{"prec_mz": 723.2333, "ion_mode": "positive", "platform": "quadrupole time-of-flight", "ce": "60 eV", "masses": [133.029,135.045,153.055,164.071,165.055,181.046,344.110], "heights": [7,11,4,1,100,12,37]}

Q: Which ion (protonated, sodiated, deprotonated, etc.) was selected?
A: [2M+H]+
Q: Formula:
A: C19H17F2NO4
Q: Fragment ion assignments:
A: 344.110 C19H16F2NO3+; 181.046 C10H7F2O+; 165.055 C9H9O3+; 153.055 C8H9O3+; 133.029 C8H5O2+
Q: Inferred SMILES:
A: COc1ccc(CNC(=O)C2CC2c2ccc(F)c(F)c2)cc1C(=O)O
